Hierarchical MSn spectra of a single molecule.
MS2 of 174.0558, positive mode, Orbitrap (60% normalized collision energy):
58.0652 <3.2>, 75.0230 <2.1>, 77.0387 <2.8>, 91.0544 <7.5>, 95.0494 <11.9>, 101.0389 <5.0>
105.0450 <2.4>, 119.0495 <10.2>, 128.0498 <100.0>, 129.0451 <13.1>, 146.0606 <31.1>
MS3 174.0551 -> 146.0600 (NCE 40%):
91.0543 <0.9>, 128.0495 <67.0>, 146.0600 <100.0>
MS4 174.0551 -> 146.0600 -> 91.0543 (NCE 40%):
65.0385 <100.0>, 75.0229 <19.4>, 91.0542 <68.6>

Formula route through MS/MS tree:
C10H8NO2+ -(CO)-> C9H8NO+ -(C2HNO)-> C7H7+
- Precursor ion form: [M+H]+
- Neutral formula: C10H7NO2
- SMILES: O=C(O)c1ccc2ccccc2n1
- Identify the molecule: Quinoline-2-carboxylic acid
